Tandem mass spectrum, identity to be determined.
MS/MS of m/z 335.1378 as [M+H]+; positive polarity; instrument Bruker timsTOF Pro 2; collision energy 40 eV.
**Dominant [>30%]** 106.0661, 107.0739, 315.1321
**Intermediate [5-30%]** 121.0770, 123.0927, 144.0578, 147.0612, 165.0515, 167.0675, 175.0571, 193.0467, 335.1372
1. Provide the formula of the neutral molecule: C18H17F3N2O
2. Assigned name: N-[(6-methylpyridin-3-yl)methyl]-2-[3-(trifluoromethyl)phenyl]cyclopropane-1-carboxamide
3. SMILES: Cc1ccc(CNC(=O)C2CC2c2cccc(C(F)(F)F)c2)cn1
